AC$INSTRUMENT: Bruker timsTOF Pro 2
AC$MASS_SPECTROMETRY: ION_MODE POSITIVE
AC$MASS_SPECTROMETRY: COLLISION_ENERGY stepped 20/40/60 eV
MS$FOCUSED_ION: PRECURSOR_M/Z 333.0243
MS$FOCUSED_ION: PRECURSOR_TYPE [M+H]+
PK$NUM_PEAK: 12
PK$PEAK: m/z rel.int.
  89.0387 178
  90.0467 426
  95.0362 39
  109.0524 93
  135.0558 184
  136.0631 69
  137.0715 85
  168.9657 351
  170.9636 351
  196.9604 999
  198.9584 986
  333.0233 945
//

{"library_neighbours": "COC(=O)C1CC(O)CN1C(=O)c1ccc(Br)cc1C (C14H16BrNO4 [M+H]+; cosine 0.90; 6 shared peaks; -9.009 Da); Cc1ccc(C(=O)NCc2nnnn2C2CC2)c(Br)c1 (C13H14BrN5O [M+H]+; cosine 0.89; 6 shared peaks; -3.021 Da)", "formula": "C15H13BrN2O2", "fragments": "196.9604 C8H6BrO+; 168.9657 C7H6Br+; 90.0467 C7H6+", "smiles": "Cc1ccc(C(=O)N2CCOc3ccncc32)c(Br)c1", "name": "4-(2-bromo-4-methylbenzoyl)-2H,3H,4H-pyrido[4,3-b][1,4]oxazine"}
